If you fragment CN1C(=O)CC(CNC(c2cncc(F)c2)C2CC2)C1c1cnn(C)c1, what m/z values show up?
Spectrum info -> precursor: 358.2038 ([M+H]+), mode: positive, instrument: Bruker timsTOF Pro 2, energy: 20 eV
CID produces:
150.0722 999
180.1138 234
358.2045 232
148.0563 125
209.1404 44
135.0486 43
179.0989 35
Collision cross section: 187.4
